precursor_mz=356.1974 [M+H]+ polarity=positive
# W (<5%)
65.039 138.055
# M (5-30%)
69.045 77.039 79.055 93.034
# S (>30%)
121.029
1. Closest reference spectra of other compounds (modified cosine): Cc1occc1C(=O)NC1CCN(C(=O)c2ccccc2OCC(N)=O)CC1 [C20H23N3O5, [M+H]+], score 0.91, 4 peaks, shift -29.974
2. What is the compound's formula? C20H25N3O3
3. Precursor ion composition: C20H26N3O3+
4. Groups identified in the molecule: amide; alcohol; benzene ring; pyrazole
5. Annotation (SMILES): O=C(NC1CC(Cn2cccn2)CC1O)c1ccc(OC2CCC2)cc1
6. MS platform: Bruker timsTOF Pro 2
7. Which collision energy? 60 eV
8. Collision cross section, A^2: 194.4
